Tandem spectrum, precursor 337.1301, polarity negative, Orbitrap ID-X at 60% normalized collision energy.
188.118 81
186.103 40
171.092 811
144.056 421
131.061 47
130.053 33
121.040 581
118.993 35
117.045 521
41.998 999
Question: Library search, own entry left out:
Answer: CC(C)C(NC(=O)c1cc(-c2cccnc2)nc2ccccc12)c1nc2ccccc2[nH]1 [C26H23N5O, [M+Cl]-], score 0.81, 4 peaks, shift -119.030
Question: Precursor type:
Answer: [M-H]-
Question: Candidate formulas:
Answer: C18H18N4O3 (-1.5 ppm), C9H20FN8O3P (-1.8 ppm), C13H27ClN4S2 (+2.4 ppm); 30 CHNOPSFCl formulas within 5 ppm
Question: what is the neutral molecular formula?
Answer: C18H18N4O3
Question: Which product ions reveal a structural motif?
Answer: 41.998 = cyanate
Question: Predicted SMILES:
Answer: CC(C)C(NC(=O)c1ccc(C(=O)O)cn1)c1nc2ccccc2[nH]1
